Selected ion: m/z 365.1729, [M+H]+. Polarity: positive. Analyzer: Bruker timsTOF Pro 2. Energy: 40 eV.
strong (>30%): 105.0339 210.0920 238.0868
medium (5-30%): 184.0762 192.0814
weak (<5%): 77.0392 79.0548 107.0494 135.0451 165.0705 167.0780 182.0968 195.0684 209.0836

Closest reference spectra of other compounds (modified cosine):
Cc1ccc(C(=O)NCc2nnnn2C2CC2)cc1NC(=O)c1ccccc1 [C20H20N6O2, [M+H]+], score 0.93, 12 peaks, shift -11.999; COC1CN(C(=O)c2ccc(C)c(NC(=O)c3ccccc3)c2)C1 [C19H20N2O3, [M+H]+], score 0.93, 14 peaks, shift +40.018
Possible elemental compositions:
C19H20N6O2 (+2.3 ppm), C12H25FN8S2 (+7.9 ppm), C11H27ClF2N6OS (+8.9 ppm); 75 CHNOPSFCl formulas within 10 ppm
Predicted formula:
C19H20N6O2
Indicative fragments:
105.0339 = benzoyl; 77.0392 = phenyl
From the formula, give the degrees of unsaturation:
13
Top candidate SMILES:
Cc1ccc(C(=O)NC(C)c2nnnn2C)cc1NC(=O)c1ccccc1
